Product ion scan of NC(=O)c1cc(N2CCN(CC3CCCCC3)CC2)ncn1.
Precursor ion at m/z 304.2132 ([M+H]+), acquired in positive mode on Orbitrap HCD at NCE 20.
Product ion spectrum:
low: 140.143 [C9H18N+], 193.108 [C9H13N4O+]
high: 165.077 [C7H9N4O+], 304.213 [C16H26N5O+]
